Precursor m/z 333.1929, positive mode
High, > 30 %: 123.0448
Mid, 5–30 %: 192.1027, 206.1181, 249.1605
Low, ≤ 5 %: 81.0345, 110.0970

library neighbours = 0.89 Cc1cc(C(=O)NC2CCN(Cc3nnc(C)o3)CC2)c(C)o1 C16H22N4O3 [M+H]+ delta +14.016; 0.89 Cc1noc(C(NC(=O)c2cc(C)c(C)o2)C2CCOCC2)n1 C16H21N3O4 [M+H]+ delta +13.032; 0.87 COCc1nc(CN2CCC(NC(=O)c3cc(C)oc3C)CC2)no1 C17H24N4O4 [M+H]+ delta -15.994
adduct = [M+H]+
candidate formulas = C17H24N4O3 (+2.4 ppm), C15H26F2N4S (+3.0 ppm), C15H21FN8 (-5.1 ppm); 25 CHNOPSFCl formulas within 10 ppm
formula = C17H24N4O3
fragments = 249.1605 C14H21N2O2+; 206.1181 C12H16NO2+; 192.1027 C11H14NO2+; 123.0448 C7H7O2+; 110.0970 C7H12N+
smiles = Cc1cc(C(=O)NC2CCN(C(C)c3nnc(C)o3)CC2)c(C)o1
instrument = Bruker timsTOF Pro 2
collision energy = 40 eV
ccs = 183.5
